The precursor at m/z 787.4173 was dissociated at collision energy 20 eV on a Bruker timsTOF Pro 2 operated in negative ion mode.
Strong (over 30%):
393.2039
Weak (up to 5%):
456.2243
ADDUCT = [2M-H]-
NEUTRAL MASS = 394.2117
FORMULA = C21H26N6O2
FRAGMENTS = 393.2039 C21H25N6O2-
